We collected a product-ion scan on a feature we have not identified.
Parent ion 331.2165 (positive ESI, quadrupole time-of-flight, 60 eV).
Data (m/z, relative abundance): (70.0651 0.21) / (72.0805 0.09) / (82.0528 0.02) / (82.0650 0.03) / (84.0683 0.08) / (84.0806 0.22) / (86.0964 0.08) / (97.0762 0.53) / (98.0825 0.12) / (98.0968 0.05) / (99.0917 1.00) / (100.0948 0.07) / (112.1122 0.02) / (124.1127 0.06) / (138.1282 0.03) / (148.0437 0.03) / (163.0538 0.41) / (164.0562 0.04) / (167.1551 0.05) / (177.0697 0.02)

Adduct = [M+H]+
Formula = C15H30N4O2S
Groups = tertiary amine; sulfonamide; piperidine; piperazine
Smiles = CN1CCN(S(=O)(=O)N2CCC(N3CCCCC3)CC2)CC1
